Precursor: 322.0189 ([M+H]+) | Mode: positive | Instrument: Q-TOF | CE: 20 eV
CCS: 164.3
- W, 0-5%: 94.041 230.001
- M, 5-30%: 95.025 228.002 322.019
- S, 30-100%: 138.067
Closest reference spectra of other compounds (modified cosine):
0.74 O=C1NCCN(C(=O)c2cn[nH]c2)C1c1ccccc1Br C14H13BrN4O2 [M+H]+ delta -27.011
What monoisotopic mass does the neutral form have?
321.0113
Formula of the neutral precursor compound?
C13H12BrN3O2
What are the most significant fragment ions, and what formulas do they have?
228.002 C9H11BrNO+; 138.067 C6H8N3O+; 95.025 C4H3N2O+
Putative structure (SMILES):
O=C(c1cnc[nH]1)N1CCOc2ccc(Br)cc2C1
